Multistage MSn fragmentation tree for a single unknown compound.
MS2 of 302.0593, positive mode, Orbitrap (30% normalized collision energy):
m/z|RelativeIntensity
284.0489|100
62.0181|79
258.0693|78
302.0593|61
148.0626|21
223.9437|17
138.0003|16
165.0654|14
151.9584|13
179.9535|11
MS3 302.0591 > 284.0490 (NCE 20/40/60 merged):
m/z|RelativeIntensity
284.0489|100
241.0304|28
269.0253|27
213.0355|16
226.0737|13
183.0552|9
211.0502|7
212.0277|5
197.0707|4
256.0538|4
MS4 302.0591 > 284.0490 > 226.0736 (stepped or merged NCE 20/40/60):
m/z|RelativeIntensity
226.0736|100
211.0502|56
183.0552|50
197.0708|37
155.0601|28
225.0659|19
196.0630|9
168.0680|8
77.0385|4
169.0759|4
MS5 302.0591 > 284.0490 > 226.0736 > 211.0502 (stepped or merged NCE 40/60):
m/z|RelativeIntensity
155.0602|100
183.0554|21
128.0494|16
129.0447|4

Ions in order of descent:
C14H12N3O3S+ -(H2O)-> C14H10N3O2S+
Question: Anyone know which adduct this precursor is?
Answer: [M+H]+
Question: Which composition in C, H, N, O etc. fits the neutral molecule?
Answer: C14H11N3O3S
Question: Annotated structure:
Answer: COc1ccc2nc(Sc3ncccc3C(=O)O)[nH]c2c1
